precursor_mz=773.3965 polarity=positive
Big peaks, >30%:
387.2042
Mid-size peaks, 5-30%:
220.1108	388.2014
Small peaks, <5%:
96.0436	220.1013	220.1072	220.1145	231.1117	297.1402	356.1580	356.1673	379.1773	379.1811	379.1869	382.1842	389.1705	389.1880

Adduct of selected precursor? [2M+H]+. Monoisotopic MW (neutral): 386.1954. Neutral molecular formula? C20H26N4O4. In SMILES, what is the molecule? Cc1noc2nc(C(C)C)cc(C(=O)NC3CCC(=O)NC3C3CCCO3)c12. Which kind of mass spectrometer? Bruker timsTOF Pro 2. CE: 40 eV. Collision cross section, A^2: 272.0.
